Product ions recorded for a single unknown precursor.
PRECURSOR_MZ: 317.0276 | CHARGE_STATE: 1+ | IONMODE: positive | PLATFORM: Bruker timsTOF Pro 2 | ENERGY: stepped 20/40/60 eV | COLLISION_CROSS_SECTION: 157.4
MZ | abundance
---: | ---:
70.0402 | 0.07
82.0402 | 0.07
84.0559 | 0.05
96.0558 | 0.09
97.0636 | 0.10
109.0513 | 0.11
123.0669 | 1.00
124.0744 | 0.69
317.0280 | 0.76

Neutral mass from [M+H]+: 317.0276 - 1.0073 = 316.0203 Da.
Taking C11H10ClFN4O2S from the 90 candidates at 10 ppm (+2.0 ppm error, RDBE 8).
Subformula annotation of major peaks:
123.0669 C5H7N4+, loss of C6H4ClFO2S
109.0513 C4H5N4+, loss of C7H6ClFO2S
96.0558 C4H6N3+, loss of C7H5ClFNO2S
84.0559 C3H6N3+, loss of C8H5ClFNO2S
82.0402 C3H4N3+, loss of C8H7ClFNO2S
70.0402 C2H4N3+, loss of C9H7ClFNO2S
Product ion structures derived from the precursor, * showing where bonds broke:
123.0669 *N1CCCn2ncnc21
96.0558 *CCn1ncnc1*
84.0559 *Cn1ncnc1*
82.0402 *Cn1ncnc1*
So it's O=S(=O)(c1cc(F)ccc1Cl)N1CCCn2ncnc21, which fits C11H10ClFN4O2S.
